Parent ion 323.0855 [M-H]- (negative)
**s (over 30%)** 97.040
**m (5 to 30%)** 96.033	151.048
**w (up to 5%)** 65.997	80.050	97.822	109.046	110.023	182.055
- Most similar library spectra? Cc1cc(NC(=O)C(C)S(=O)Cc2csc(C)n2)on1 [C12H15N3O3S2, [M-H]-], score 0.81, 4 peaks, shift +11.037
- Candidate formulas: C11H19ClFN4O2P (+3.0 ppm), C15H17FN2O3S (-5.0 ppm), C18H13FN2O3 (+5.4 ppm); 73 CHNOPSFCl formulas within 10 ppm
- Which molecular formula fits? C15H17FN2O3S
- Assign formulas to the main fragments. 97.040 C4H5N2O-; 96.033 C4H4N2O-; 65.997 C3NO-
- Suggested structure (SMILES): Cc1cc(NC(=O)C(C)S(=O)Cc2ccc(C)c(F)c2)on1
- Which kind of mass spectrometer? Bruker timsTOF Pro 2
- CE: 60 eV
- Collision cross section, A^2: 177.2
